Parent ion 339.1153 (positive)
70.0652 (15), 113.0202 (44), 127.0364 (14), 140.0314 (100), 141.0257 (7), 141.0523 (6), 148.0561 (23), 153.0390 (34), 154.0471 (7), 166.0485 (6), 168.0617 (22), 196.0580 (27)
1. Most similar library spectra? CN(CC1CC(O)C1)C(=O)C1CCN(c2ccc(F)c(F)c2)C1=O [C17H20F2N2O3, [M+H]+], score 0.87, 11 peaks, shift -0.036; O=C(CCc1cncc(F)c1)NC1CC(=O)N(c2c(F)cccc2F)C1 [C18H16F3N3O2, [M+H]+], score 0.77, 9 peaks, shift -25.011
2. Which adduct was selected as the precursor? [M+H]+
3. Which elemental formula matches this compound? C16H16F2N2O4
4. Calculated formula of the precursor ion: C16H17F2N2O4+
5. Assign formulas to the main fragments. 196.0580 C10H8F2NO+; 153.0390 C8H5F2N+; 148.0561 C9H7FN+; 140.0314 C7H4F2N+; 113.0202 C6H3F2+
6. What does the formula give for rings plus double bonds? 9
7. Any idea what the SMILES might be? O=C(O)C1CCCN1C(=O)C1CCN(c2ccc(F)c(F)c2)C1=O
8. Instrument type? Bruker timsTOF Pro 2
9. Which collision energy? 60 eV
10. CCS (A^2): 175.2
